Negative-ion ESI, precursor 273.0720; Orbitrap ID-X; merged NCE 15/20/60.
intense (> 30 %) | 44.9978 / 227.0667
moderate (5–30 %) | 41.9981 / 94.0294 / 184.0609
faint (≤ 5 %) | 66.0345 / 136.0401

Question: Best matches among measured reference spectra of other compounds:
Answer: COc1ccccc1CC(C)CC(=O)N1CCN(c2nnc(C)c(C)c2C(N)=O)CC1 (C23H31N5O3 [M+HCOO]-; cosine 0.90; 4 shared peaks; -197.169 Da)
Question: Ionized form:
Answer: [M+HCOO]-
Question: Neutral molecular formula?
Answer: C9H12N2O5
Question: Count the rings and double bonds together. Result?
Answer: 5
Question: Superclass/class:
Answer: Pyrimidine nucleosides / Pyrimidine 2-deoxyribonucleosides
Question: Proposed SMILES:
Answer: O=c1ccn(C2CC(O)C(CO)O2)c(=O)[nH]1
Question: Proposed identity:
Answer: 2'-DEOXYURIDINE
Question: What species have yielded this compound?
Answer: Homo sapiens, Escherichia coli
